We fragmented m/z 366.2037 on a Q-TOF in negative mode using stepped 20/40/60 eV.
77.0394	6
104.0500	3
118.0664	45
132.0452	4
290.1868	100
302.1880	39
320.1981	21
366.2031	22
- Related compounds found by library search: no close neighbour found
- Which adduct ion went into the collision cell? [M+HCOO]-
- Formula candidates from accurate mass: C17H27N3O3 (+0.8 ppm), C14H28FN3O4 (-2.8 ppm), C15H26F3N3O (+8.4 ppm), C14H31N3O3S (-9.7 ppm); 15 CHNOPSFCl formulas within 10 ppm
- Best-fit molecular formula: C17H27N3O3
- Best-matching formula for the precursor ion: C18H28N3O5-
- Peak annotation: 320.1981 C17H26N3O3-, 302.1880 C17H24N3O2-, 290.1868 C16H24N3O2-, 132.0452 C8H6NO-, 118.0664 C8H8N-, 104.0500 C7H6N-, 77.0394 C6H5-
- Moieties: alcohol, tertiary amine, urea, benzene ring, morpholine
- Proposed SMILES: CC1(C)CN(CCNC(=O)NC(CO)c2ccccc2)CCO1
